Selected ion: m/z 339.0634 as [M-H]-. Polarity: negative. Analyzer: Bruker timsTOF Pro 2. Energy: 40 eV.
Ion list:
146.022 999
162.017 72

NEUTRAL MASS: 340.0705
FORMULA: C12H15F3N2O4S
FRAGMENTS: 146.022 C6H3F3N-
SMILES: C(=O)(O)CN(C(C)CC)S(=O)(=O)c1cnccc1C(F)(F)F
